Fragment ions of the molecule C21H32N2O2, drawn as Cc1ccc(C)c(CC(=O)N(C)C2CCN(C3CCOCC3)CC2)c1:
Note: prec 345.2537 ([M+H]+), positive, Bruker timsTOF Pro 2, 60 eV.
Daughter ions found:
+++ (over 30%) at m/z 81.070 [C6H9+],119.086 [C9H11+],124.112 [C8H14N+].
++ (5 to 30%) at m/z 79.054 [C6H7+],82.067 [C5H8N+],91.054 [C7H7+],98.097 [C6H12N+],168.139 [C10H18NO+].
Collision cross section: 187.0
